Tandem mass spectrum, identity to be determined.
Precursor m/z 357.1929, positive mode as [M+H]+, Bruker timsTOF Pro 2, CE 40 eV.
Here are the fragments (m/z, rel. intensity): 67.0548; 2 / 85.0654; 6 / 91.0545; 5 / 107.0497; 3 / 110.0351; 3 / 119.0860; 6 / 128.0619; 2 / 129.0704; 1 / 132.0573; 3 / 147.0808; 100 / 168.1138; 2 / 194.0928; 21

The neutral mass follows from [M+H]+ as 357.1929 - 1.0073 = 356.1856 Da.
Formula: C19H24N4O3, +2.2 ppm, RDBE 10 (one of 50 candidates at 10 ppm).
What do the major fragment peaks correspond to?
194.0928 C9H12N3O2+, loss of C10H13NO
147.0808 C10H11O+, loss of C9H14N4O2
119.0860 C9H11+, loss of C10H14N4O3
91.0545 C7H7+, loss of C12H18N4O3; benzyl/tropylium
85.0654 C5H9O+, loss of C14H16N4O2
Q: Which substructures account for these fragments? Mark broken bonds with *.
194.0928 *C(=O)Nc1cnn(CC2CCCO2)c1
147.0808 *CCc1ccc2c(c1)CCO2
85.0654 *CC1CCCO1
Final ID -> O=C(NCCc1ccc2c(c1)CCO2)Nc1cnn(CC2CCCO2)c1 | C19H24N4O3
